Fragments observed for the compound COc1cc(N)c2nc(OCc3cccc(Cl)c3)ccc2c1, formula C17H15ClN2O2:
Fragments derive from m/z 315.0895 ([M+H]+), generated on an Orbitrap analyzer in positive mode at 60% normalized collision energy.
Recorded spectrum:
strong (>30%): 125.0151
medium (5-30%): 147.0552 161.0709 190.0736
weak (<5%): 89.0384 160.0630
